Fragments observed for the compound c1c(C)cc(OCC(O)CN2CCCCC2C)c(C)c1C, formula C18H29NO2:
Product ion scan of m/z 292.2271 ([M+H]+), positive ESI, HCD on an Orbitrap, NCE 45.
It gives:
[mz=44.049 int=6 (C2H6N+); mz=55.054 int=4 (C4H7+); mz=84.080 int=4 (C5H10N+); mz=91.054 int=5 (C7H7+); mz=98.096 int=27 (C6H12N+); mz=100.112 int=5 (C6H14N+); mz=112.112 int=100 (C7H14N+); mz=138.128 int=27 (C9H16N+); mz=140.143 int=5 (C9H18N+); mz=147.117 int=5 (C11H15+); mz=149.096 int=7 (C10H13O+); mz=156.138 int=37 (C9H18NO+); mz=160.088 int=5 (C11H12O+); mz=175.112 int=14 (C12H15O+); mz=292.228 int=19 (C18H30NO2+)]
